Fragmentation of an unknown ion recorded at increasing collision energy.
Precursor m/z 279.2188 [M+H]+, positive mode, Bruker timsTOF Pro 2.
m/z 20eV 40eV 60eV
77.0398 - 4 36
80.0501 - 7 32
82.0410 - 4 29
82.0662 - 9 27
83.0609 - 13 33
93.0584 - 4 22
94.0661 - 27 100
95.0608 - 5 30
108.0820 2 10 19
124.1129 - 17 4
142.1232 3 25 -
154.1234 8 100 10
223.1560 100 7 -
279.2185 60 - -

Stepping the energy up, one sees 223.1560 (C11H19N4O+) lose its lead to 94.0661 (C6H8N+).
{"fragments": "223.1560 C11H19N4O+; 154.1234 C9H16NO+; 142.1232 C8H16NO+; 124.1129 C8H14N+; 108.0820 C7H10N+; 95.0608 C5H7N2+; 94.0661 C6H8N+; 93.0584 C6H7N+", "formula": "C15H26N4O", "smiles": "N1(Cc2cn(C(C)(C)C)nn2)CC(C)OC(C2CC2)C1"}
